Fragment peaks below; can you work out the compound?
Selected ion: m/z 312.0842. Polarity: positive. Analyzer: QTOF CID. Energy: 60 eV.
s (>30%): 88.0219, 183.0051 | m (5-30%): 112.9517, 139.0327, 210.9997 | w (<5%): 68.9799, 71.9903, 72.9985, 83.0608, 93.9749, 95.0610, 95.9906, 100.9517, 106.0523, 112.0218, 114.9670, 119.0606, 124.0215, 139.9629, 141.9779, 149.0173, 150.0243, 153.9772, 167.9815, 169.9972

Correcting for [M+H]+, the parent compound comes out at 312.0842 - 1.0073 = 311.0769 Da.
58 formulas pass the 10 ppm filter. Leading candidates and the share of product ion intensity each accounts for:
C7H16F3N3O5S +2.1 ppm, 72%
C13H17N3O2S2 +2.3 ppm, 98%
C12H19ClFNO3S +3.5 ppm, 85%
C8H18ClN7S2 +5.0 ppm, 59%
Fragment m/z 139.9629 (C5H2NS2+) is derivable from C13H17N3O2S2 only; C12H19ClFNO3S lacks the atoms for it.
Fragment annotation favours C13H17N3O2S2, with a +2.3 ppm error and RDBE of 7.
MS2 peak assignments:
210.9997 C8H7N2OS2+, loss of C5H11NO
183.0051 C7H7N2S2+, loss of C6H11NO2
139.9629 C5H2NS2+, loss of C8H16N2O2
Which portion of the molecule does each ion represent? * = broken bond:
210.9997 *C(=O)c1cc2sc(N(C)C)nc2s1
183.0051 *c1cc2sc(N(C)C)nc2s1
139.9629 *c1cc2sc(*)nc2s1
The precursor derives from 2-(dimethylamino)-N-[(3S)-oxan-3-yl]thieno[2,3-d][1,3]thiazole-5-carboxamide (C13H17N3O2S2), SMILES CN(C)c1nc2sc(C(=O)NC3CCCOC3)cc2s1.
